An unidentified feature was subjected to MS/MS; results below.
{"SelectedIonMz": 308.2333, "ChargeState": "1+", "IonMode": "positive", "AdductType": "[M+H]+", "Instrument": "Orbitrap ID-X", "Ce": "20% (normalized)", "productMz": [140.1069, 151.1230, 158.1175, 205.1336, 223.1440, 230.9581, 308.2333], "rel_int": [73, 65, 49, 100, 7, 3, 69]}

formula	C17H29N3O2
groups	amide; alcohol; pyrazole
smiles	C=C(C)Cc1c(C)nn(CCC(=O)NC(CO)C(C)C)c1C
